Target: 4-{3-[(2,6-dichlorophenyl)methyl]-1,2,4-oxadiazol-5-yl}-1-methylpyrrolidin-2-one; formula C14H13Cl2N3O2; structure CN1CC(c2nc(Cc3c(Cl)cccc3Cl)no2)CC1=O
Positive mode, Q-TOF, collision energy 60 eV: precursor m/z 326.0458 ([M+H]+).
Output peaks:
89.0390 17 C7H5+
98.0608 17 C5H8NO+
98.9997 8
123.0001 33 C7H4Cl+
124.0075 22 C7H5Cl+
131.0627 2
132.9608 11
158.9766 100 C7H5Cl2+
